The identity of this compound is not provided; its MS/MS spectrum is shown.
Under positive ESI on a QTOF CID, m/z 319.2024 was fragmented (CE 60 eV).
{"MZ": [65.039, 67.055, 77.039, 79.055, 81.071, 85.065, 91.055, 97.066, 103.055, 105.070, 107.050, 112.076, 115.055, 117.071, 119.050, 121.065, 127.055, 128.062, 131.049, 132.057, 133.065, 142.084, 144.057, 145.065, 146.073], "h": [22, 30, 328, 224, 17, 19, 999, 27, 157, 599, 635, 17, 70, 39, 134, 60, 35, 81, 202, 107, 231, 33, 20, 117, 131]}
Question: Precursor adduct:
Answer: [M+H]+
Question: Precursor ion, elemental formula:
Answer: C18H27N2O3+
Question: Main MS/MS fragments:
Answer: 107.050 C7H7O+, 105.070 C8H9+, 91.055 C7H7+
Question: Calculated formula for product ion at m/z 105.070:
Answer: C8H9+
Question: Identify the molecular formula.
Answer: C18H26N2O3
Question: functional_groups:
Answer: amide; primary amine; benzene ring
Question: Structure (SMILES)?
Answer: c1cccc(CNC(=O)C2(CN)CCOCC2)c1OC1CCC1
